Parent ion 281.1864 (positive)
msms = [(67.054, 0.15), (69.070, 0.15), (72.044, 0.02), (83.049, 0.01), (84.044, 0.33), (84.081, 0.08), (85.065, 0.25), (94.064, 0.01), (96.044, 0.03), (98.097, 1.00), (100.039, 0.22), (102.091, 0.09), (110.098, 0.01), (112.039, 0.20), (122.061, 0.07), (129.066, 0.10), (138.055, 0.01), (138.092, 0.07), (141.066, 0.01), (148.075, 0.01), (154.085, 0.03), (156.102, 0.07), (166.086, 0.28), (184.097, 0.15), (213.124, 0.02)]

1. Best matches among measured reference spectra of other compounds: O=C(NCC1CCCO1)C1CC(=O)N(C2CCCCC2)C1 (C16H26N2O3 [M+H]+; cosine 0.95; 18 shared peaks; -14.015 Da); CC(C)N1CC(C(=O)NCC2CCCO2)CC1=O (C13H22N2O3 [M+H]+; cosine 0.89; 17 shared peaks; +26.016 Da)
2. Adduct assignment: [M+H]+
3. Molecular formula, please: C15H24N2O3
4. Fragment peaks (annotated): 166.086 C9H12NO2+; 112.039 C5H6NO2+; 100.039 C4H6NO2+; 98.097 C6H12N+; 85.065 C5H9O+; 84.044 C4H6NO+; 69.070 C5H9+; 67.054 C5H7+
5. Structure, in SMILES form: O=C(NCC1CCCO1)C1CC(=O)N(C2CCCC2)C1
6. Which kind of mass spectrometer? Bruker timsTOF Pro 2
7. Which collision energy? 40 eV
8. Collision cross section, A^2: 171.3
